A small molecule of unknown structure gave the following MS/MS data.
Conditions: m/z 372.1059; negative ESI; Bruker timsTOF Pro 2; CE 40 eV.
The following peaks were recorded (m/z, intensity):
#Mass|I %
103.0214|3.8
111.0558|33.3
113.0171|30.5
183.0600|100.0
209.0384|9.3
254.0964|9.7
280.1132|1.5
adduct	[M-H]-
formula	C15H23N3O4S2
rdbe	6
groups	amide, sulfone, thiazole
smiles	CCN(C(=O)Cc1csc(NC(=O)C(C)C)n1)C1CCS(=O)(=O)C1
